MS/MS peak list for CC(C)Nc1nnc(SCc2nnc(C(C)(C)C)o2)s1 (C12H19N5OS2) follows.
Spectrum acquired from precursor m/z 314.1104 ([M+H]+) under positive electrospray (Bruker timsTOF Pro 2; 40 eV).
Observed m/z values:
#peak_mz,RelativeIntensity (%)
87.001,11
101.018,19
102.013,100
114.013,29
114.997,17
125.072,12
132.977,36
140.095,62
143.065,59
144.060,65
145.985,20
160.000,9
171.060,90
175.024,34
183.060,12
184.054,10
188.032,10
239.084,26
266.108,16
281.131,30
CCS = 179.9
